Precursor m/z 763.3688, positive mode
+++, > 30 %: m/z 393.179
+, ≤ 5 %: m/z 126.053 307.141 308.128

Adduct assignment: [2M+Na]+. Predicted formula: C21H26N2O4. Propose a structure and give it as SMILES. CC(CNC(=O)C(NC(=O)Cc1ccc2ccccc2c1)C(C)C)C(=O)O. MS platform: Bruker timsTOF Pro 2. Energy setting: 60 eV. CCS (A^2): 278.2.
